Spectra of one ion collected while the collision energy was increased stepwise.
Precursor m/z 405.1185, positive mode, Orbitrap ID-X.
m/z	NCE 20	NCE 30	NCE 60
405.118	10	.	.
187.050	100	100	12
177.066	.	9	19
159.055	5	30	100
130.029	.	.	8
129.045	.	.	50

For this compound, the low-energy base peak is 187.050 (C10H7N2O2+) and the high-energy base peak is 159.055 (C9H7N2O+).
Adduct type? [M+H]+. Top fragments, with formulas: 187.050 C10H7N2O2+, 177.066 C9H9N2O2+, 159.055 C9H7N2O+, 129.045 C8H5N2+. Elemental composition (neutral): C19H15F3N4O3. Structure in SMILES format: O=C(Cn1cnc2ccccc2c1=O)N1CC(Oc2ccnc(C(F)(F)F)c2)C1.
